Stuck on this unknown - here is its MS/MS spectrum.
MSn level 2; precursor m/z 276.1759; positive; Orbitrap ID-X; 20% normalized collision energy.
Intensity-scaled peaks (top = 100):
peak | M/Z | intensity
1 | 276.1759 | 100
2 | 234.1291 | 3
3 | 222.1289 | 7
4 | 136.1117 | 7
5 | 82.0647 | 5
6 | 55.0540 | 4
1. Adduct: [M+H]+
2. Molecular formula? C17H22FNO
3. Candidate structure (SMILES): O=C(CC1CCN(CC2CC2)CC1)c1ccc(F)cc1
